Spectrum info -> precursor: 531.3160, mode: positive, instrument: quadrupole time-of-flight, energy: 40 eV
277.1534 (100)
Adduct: [2M+Na]+. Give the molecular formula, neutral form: C13H22N2O3. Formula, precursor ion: C26H44N4NaO6+. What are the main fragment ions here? 277.1534 C13H22N2NaO3+. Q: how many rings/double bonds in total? 4.
